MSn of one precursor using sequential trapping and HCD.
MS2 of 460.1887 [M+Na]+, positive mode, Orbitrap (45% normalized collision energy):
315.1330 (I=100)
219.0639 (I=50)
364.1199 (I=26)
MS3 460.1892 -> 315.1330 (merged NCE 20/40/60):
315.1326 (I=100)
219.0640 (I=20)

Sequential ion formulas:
C22H27N7NaOS+ -(C6H11NOS)-> C16H16N6Na+
{"formula": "C22H27N7OS", "smiles": "c1(C)cc(C)n(CCc2nc3c4ccccc4nc(SCC(=O)N(CC)CC)n3n2)n1"}
